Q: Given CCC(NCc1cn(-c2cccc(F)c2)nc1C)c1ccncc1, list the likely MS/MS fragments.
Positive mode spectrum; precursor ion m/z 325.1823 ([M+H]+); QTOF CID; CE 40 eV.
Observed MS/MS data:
**BIG PEAKS (over 30%)** 189.0827
**MID-SIZE PEAKS (5 to 30%)** 148.0562 107.0606
**SMALL PEAKS (up to 5%)** 80.0494 108.0814 153.0350
